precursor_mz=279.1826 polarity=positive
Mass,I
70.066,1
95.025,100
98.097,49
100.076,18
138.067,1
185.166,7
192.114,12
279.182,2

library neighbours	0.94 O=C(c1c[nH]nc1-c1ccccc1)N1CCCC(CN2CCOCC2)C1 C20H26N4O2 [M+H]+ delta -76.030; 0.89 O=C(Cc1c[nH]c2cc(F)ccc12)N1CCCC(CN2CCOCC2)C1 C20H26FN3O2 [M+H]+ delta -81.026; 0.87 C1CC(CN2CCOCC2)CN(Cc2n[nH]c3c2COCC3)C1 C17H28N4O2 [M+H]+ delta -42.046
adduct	[M+H]+
neutral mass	278.1743
formula	C14H22N4O2
fragments	192.114 C10H14N3O+; 185.166 C10H21N2O+; 100.076 C5H10NO+; 98.097 C6H12N+; 95.025 C4H3N2O+
groups	amide; tertiary amine; piperidine; morpholine; pyrazole
smiles	O=C(c1cn[nH]c1)N1CCCC(CN2CCOCC2)C1
instrument	Bruker timsTOF Pro 2
collision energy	40 eV
ccs	162.8
